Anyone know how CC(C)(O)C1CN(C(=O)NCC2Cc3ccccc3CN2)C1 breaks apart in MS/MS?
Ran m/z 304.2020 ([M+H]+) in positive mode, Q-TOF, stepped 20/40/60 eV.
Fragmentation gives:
85.0403 = 189 C3H5N2O+; 91.0548 = 37 C7H7+; 103.0548 = 22 C8H7+; 105.0706 = 444 C8H9+; 115.0549 = 35 C9H7+; 116.1077 = 649 C6H14NO+; 117.0707 = 144 C9H9+; 128.0631 = 34 C10H8+; 129.0706 = 89 C10H9+; 143.0741 = 39 C10H9N+; 144.0815 = 136 C10H10N+; 146.0972 = 169 C10H12N+; 189.1033 = 1000 C11H13N2O+; 304.2026 = 372 C17H26N3O2+
Ion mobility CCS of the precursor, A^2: 178.3
